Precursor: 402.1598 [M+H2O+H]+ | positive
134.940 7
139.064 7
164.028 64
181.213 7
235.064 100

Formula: C19H21N5O2S
Smiles: COc1ccccc1C1CNCCN1C(=O)c1cnc(-c2cnn(C)c2)s1
Instrument: Bruker timsTOF Pro 2
Collision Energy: 40 eV
Ccs: 205.4
